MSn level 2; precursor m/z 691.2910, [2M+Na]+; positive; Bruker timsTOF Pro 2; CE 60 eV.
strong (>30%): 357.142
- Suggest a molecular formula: C15H21F3N2O3
